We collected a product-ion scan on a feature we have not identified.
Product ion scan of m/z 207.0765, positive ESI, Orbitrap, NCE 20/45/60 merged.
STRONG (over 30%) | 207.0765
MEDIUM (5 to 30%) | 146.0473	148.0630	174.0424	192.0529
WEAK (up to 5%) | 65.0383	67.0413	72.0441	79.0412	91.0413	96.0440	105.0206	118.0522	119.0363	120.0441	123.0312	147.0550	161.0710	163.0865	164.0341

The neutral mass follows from [M+H]+ as 207.0765 - 1.0073 = 206.0692 Da.
With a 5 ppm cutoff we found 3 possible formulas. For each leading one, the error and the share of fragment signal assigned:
C10H10N2O3 +0.4 ppm, 100%
C8H12F2N2S +1.4 ppm, 36%
C5H11ClN6O +4.5 ppm, 12%
m/z 146.0473 fits C10H10N2O3 (as C8H6N2O+) and rules out C8H12F2N2S.
Fragment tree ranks C10H10N2O3 first (+0.4 ppm, RDBE 7).
So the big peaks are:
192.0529 C9H8N2O3+, loss of a methyl radical (CH3)
174.0424 C9H6N2O2+, loss of CH5O
163.0865 C9H11N2O+, loss of carbon dioxide (CO2)
148.0630 C8H8N2O+, loss of C2H3O2
146.0473 C8H6N2O+, loss of C2H5O2
Substructure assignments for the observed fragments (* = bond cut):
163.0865 *c1cccc2nc(N(C)C)oc12
The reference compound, CN(C)c1nc2cccc(C(=O)O)c2o1, has the formula C10H10N2O3.
Alternative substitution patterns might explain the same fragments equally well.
